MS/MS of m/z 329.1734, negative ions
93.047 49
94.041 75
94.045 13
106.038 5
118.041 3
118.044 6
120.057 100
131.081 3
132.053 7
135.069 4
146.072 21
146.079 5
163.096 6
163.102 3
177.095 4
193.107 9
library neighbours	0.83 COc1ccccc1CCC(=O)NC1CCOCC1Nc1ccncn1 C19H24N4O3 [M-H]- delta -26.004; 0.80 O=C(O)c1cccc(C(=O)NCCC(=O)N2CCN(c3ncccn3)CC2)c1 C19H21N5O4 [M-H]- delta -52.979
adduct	[M-H]-
neutral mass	330.1804
candidate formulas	C16H22N6O2 (+0.8 ppm), C11H25F3N6S (-2.0 ppm), C10H28Cl2N8 (-2.2 ppm), C10H24F2N6O4 (-6.2 ppm), C8H27ClN10S (-6.9 ppm); 34 CHNOPSFCl formulas within 10 ppm
formula	C16H22N6O2
precursor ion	C16H21N6O2-
fragments	120.057 C6H6N3-; 94.041 C4H4N3-; 93.047 C5H5N2-
smiles	Cc1nn(C)cc1CC(=O)NC1CCOCC1Nc1ccncn1
instrument	Bruker timsTOF Pro 2
collision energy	60 eV
ccs	180.1
